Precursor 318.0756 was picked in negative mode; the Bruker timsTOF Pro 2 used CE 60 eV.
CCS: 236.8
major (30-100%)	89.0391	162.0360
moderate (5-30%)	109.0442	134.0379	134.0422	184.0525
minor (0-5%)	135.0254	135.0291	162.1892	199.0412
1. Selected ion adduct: [M-H]-
2. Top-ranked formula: C14H13F4NO3
3. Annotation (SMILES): C1N(C(=O)c2cccc(F)c2C)CCC1(C(=O)O)C(F)(F)F
